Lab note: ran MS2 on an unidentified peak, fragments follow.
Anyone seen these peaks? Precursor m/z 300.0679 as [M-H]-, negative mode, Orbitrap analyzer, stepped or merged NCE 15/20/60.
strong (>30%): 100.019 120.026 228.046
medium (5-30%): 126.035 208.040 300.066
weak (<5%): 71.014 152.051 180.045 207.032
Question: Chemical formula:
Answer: C16H12FNO4
Question: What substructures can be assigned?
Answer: carboxylic acid; nitrile; benzene ring; aryl fluoride
Question: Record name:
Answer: Cyhalofop
Question: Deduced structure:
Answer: CC(Oc1ccc(Oc2ccc(C#N)cc2F)cc1)C(=O)O
